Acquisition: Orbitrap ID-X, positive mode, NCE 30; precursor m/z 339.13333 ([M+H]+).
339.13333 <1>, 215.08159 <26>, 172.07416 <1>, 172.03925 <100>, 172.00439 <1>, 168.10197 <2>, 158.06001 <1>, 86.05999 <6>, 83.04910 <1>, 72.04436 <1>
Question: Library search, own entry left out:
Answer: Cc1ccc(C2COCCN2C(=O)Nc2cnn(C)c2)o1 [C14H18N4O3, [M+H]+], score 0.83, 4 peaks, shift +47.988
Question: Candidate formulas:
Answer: C7H18F4N8OS (0.0 ppm), C19H18N2O4 (-1.8 ppm), C19H24ClFS (-3.2 ppm); 34 CHNOPSFCl formulas within 5 ppm
Question: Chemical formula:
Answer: C19H18N2O4
Question: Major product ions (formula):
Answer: 215.08159 C12H11N2O2+; 172.03925 C10H6NO2+; 86.05999 C4H8NO+
Question: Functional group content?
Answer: amide, benzene ring, pyridine, morpholine, furan
Question: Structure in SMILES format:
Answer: Cc1ccc(C2COCCN2C(=O)c2c[nH]c(=O)c3ccccc23)o1
